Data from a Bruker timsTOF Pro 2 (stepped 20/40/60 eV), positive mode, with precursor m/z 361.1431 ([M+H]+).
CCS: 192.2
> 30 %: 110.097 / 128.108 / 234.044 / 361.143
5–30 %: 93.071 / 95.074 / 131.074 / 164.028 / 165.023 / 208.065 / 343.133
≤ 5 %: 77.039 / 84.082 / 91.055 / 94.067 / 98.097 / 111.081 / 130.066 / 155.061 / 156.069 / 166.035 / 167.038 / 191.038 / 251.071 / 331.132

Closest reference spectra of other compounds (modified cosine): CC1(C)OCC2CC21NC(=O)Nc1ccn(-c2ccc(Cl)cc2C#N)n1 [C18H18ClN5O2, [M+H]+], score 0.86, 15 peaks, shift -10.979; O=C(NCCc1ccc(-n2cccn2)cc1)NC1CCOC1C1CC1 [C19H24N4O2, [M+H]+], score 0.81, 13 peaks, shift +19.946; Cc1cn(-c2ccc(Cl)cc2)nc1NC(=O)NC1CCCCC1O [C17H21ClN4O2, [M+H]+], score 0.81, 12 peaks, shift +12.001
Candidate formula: C18H21ClN4O2
Elemental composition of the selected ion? C18H22ClN4O2+
Molecular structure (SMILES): Cc1cc(NC(=O)NC23CC2COC3(C)C)nn1-c1cccc(Cl)c1
